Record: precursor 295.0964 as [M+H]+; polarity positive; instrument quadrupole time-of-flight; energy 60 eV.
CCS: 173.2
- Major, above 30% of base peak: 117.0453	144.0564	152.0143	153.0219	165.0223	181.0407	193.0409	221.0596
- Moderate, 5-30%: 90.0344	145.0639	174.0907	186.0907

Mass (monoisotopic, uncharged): 294.0884
Report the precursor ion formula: C13H16ClN4O2+
Q: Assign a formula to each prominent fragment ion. 221.0596 C10H10ClN4+, 144.0564 C8H6N3+, 90.0344 C6H4N+
Peak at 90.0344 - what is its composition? C6H4N+
What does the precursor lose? C3H6O2 (C3H6O2 (methyl acetate or propionic acid)) to 221.0596
Identify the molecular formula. C13H15ClN4O2
Total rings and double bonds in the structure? 8
Notes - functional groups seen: amide, benzene ring, aryl chloride
Structure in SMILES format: CCOCC(=O)Nc1ccc(-c2n[nH]c(C)n2)c(Cl)c1
